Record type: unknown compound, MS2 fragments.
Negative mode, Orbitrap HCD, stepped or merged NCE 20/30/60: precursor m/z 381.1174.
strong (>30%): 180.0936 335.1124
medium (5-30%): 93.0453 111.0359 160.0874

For [M+HCOO]- the neutral molecule weighs 381.1174 - 44.9982 = 336.1192.
34 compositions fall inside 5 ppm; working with C16H15F3N4O (-1.8 ppm; RDBE 10).
Key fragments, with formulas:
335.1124 C16H14F3N4O-, loss of formic acid from the adduct (CH2O2)
180.0936 C9H11FN3-, loss of C8H5F2NO3
160.0874 C9H10N3-, loss of C8H6F3NO3
111.0359 C5H4FN2-, loss of C12H12F2N2O3
93.0453 C5H5N2-, loss of C12H11F3N2O3
Substructure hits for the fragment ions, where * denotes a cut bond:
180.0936 *N1CCN(c2ncccc2F)CC1
160.0874 *c1cccnc1N1CCN(*)CC1
111.0359 *N(*)c1ncccc1F
Compound: O=C(Nc1cc(F)cc(F)c1)N1CCN(c2ncccc2F)CC1; Formula: C16H15F3N4O
